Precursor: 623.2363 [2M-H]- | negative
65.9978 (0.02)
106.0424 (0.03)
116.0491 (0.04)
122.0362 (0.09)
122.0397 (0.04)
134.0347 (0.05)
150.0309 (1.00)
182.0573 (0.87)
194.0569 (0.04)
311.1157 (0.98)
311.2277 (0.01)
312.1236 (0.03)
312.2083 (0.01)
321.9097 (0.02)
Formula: C16H16N4O3
Smiles: c1ccc2[nH]cc(CC(NC(=O)c3cc[nH]n3)C(=O)OC)c2c1
Name: methyl 3-(1H-indol-3-yl)-2-[(1H-pyrazol-3-yl)formamido]propanoate
Instrument: Bruker timsTOF Pro 2
Collision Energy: stepped 20/40/60 eV
Ccs: 231.1
